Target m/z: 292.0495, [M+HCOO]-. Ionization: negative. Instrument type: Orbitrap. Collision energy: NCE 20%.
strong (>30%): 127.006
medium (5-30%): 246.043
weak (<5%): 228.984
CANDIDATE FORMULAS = C12H10ClN3O (+0.2 ppm), C9H13NO5S (-0.6 ppm), C7H7F2N5O3 (-1.6 ppm), C10H6FN5O2 (+3.0 ppm); 11 CHNOPSFCl formulas within 5 ppm
FORMULA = C12H10ClN3O
PRECURSOR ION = C13H11ClN3O3-
SMILES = O=C(Nc1ccccc1)Nc1ccnc(Cl)c1
NAME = Forchlorfenuron
